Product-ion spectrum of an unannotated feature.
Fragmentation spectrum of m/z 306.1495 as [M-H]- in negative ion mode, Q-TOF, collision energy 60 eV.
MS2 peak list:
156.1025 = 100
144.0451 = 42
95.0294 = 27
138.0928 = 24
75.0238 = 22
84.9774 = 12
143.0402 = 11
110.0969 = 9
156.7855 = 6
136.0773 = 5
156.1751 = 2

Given [M-H]-, one obtains M = 306.1495 + 1.0073 = 307.1568 Da.
24 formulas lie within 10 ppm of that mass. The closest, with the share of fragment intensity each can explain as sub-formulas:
C12H25N3O4S +0.6 ppm, 85%
C13H18FN7O +3.5 ppm, 88%
C17H22FNO3 -5.2 ppm, 92%
The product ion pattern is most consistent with C17H22FNO3 (mass error -5.2 ppm, RDBE 7).
Which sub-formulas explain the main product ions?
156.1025 C8H14NO2-, loss of C9H7FO
144.0451 C9H6NO-, loss of C8H15FO2
138.0928 C8H12NO-, loss of C9H9FO2
136.0773 C8H10NO-, loss of C9H11FO2
110.0969 C7H12N-, loss of C10H9FO3
95.0294 C6H4F-, loss of C11H17NO3
75.0238 C6H3-, loss of C11H18FNO3
Identified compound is 3-{1-[3-(2-fluorophenyl)propanoyl]piperidin-2-yl}propanoic acid; C17H22FNO3; c1ccc(CCC(=O)N2CCCCC2CCC(=O)O)c(F)c1
